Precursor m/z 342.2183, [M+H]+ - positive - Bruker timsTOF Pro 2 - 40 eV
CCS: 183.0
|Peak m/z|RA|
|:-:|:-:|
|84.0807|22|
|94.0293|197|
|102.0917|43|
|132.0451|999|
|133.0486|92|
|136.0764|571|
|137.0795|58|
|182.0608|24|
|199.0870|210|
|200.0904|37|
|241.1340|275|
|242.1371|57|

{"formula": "C20H27N3O2", "smiles": "CC(C)n1cccc1C(=O)Nc1ccccc1CN1CCC(O)CC1"}
